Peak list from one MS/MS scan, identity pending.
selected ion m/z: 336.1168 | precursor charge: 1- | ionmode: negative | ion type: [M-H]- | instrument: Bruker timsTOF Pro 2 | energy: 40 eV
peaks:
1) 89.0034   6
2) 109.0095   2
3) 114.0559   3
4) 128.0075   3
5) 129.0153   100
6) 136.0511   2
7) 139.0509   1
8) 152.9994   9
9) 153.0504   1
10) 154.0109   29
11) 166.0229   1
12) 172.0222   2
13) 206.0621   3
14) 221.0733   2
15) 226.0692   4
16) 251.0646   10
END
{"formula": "C16H17F2N3O3", "smiles": "CC(C)C(NC(=O)c1c(O)cc(F)cc1F)c1nc(C2CC2)no1"}
